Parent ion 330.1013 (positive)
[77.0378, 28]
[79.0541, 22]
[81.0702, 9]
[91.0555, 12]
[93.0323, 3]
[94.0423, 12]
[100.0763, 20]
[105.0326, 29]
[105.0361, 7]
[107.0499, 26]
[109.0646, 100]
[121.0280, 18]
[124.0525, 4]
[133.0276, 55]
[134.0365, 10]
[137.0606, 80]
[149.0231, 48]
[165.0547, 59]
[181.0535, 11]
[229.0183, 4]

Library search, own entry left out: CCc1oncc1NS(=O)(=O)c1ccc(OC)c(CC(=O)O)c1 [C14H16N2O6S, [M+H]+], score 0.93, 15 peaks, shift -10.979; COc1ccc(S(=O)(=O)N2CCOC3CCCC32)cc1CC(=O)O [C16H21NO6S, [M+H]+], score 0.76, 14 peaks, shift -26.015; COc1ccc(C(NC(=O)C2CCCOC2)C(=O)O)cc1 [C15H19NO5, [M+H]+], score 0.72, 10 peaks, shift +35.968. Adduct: [M+H]+. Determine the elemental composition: C14H19NO6S. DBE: 6. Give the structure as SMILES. COc1ccc(S(=O)(=O)N2CCOCC2C)cc1CC(=O)O. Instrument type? Bruker timsTOF Pro 2. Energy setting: 40 eV. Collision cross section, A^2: 167.3.
